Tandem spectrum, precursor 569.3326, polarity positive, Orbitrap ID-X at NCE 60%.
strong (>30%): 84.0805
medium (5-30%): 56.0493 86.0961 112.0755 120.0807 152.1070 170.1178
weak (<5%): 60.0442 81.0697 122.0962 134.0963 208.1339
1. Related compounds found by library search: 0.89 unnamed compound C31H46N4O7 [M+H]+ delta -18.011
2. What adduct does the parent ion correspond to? [M+H]+
3. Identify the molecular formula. C31H44N4O6
4. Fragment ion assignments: 120.0807 C8H10N+; 86.0961 C5H12N+; 84.0805 C5H10N+
5. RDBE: 12
6. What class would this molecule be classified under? Organic acids and derivatives > Carboxylic acids and derivatives > Amino acids, peptides, and analogues
7. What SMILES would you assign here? CC(C)CC1NC(=O)C(Cc2ccccc2)NC(=O)C(CCCCCC(=O)C2CO2)NC(=O)C2CCCCN2C1=O
